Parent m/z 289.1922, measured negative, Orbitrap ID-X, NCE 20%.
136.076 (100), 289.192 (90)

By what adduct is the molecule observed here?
[M-H]-
Which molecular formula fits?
C17H26N2O2
Which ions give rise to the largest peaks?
136.076 C8H10NO-
Structure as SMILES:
CCc1ccc(O)c(NC(=O)CC(C)C2CCCNC2)c1
